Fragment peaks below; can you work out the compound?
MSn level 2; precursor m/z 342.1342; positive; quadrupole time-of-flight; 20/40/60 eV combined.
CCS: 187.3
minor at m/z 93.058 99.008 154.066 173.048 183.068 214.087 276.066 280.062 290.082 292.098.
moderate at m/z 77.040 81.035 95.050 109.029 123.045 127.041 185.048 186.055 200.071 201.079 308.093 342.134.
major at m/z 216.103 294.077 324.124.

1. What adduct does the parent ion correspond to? [M+H]+
2. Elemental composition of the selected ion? C19H20NO5+
3. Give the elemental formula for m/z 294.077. C17H12NO4+
4. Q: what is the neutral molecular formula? C19H19NO5
5. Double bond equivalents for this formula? 11
6. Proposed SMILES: COc1ccccc1Oc1ccc(NC(=O)C2(C(=O)O)CC2C)cc1
